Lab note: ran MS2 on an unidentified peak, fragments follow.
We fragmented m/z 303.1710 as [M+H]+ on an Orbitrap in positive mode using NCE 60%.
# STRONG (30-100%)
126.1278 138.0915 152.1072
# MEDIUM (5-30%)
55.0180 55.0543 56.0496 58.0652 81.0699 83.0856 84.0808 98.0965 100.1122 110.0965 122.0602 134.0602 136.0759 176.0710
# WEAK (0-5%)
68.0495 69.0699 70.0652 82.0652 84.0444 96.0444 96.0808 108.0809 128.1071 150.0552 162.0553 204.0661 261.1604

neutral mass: 302.1630
precursor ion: C17H23N2O3+
diagnostic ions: 84.0808 = tetrahydropyridinium (piperidine type)
formula: C17H22N2O3
smiles: COc1ccc(N2C(=O)CC(N3CCC(C)CC3)C2=O)cc1
